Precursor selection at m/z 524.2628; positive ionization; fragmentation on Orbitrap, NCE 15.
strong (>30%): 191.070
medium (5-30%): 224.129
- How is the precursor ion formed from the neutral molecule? [M+H]+
- Neutral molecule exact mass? 523.2570
- Candidate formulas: C16H42N7O8PS (+0.4 ppm), C28H36F3NO5 (+1.8 ppm), C30H37NO7 (-2.8 ppm), C26H41N3O4S2 (+3.2 ppm); 117 CHNOPSFCl formulas within 5 ppm
- Which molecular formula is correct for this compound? C30H37NO7
- Note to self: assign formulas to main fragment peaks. 224.129 C12H18NO3+, 191.070 C11H11O3+
- Give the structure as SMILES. CCN(CC)C(=O)CC(C)(C(=O)C=Cc1ccc(OC)c(OC)c1)C(=O)C=Cc1ccc(OC)c(OC)c1
- What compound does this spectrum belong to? TML-6
